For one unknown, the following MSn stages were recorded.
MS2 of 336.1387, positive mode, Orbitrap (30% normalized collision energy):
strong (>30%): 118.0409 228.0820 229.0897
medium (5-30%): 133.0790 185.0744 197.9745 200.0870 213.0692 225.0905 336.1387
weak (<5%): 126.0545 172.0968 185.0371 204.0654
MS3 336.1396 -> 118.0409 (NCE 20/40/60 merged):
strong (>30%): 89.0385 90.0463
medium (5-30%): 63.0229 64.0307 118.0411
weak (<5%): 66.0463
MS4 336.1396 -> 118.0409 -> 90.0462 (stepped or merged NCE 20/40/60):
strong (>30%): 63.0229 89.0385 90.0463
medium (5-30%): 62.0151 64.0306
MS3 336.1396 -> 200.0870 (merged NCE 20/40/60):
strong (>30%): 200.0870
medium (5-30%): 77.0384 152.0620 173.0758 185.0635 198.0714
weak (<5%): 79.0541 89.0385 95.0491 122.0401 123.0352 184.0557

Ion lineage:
C21H19FNO2+ -(C13H13FNO)-> C8H6O+ -(CO)-> C7H6+
C21H19FNO2+ -(C8H8O2)-> C13H11FN+
The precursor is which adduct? [M+H]+. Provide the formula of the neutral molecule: C21H18FNO2. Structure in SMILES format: Cc1cccc(OCc2ccc(C(=O)Nc3ccc(F)cc3)cc2)c1.
